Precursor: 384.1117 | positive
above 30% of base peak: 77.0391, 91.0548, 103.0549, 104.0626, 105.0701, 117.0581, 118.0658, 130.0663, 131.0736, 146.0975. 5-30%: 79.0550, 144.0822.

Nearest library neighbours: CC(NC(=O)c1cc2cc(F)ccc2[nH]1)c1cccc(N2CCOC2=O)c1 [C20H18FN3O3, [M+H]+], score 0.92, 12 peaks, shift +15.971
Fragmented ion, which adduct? [M+H]+
Possible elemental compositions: C20H18ClN3O3 (+2.0 ppm), C13H12F3N9O2 (-5.7 ppm), C13H25Cl2F2NO5 (-8.8 ppm); 139 CHNOPSFCl formulas within 10 ppm
Which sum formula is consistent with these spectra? C20H18ClN3O3
Parent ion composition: C20H19ClN3O3+
Anyone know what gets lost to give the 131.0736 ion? C11H10ClN2O3
From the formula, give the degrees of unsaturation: 13
Deduced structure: CC(NC(=O)c1cc2cc(Cl)ccc2[nH]1)c1cccc(N2CCOC2=O)c1
Instrument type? Bruker timsTOF Pro 2
Collision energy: 60 eV
CCS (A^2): 191.3
